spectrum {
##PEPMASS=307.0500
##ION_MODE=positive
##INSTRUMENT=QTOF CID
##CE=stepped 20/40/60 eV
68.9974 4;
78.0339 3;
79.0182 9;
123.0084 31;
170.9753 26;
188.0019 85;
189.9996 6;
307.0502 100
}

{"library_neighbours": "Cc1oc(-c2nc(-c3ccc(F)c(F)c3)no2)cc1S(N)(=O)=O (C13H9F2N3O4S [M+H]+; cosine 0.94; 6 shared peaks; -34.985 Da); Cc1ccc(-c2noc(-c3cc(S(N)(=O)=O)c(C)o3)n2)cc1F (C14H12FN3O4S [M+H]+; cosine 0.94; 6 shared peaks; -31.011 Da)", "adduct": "[M+H]+", "formula": "C12H10N4O4S", "fragments": "79.0182 C5H3O+", "smiles": "Cc1oc(-c2nc(-c3ccccn3)no2)cc1S(N)(=O)=O"}
